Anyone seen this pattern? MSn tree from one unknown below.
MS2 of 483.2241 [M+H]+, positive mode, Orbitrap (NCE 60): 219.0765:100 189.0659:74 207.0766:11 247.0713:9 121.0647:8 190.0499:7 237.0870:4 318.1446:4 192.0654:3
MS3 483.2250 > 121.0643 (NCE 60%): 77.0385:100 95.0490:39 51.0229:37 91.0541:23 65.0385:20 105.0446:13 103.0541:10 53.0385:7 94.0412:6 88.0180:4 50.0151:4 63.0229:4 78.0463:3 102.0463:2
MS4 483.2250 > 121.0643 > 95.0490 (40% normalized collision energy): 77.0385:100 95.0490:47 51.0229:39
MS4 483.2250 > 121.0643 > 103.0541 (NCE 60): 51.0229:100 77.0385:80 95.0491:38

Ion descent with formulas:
C25H31N4O6+ -(C17H22N4O5)-> C8H9O+ -(C2H2)-> C6H7O+
C25H31N4O6+ -(C17H22N4O5)-> C8H9O+ -(H2O)-> C8H7+
1. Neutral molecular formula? C25H30N4O6
2. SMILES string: COc1cc2ncn(CC(=O)NC(C(=O)NCCc3ccc(O)cc3)C(C)C)c(=O)c2cc1OC
